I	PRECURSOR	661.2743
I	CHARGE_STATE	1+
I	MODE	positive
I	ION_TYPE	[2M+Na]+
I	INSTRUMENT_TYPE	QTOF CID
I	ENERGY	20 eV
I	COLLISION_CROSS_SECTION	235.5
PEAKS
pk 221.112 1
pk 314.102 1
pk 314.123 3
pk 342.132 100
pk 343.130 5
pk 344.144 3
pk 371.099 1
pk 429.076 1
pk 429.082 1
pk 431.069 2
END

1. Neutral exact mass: 319.1433
2. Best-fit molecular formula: C18H17N5O
3. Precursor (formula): C36H34N10NaO2+
4. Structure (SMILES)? Cc1cccc2c1N(C(=O)Cc1ccc(-n3cnnn3)cc1)CC2
